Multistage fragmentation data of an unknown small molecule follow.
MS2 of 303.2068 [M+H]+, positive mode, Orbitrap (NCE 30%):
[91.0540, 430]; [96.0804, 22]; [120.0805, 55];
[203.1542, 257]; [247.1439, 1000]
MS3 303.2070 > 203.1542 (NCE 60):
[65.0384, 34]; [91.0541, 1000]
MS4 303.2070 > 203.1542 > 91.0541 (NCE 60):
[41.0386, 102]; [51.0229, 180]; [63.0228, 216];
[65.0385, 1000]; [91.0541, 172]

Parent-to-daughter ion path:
C18H27N2O2+ -(C5H8O2)-> C13H19N2+ -(C6H12N2)-> C7H7+
formula	C18H26N2O2
smiles	CC(C)(C)OC(=O)N1CCC2(CN(Cc3ccccc3)C2)C1
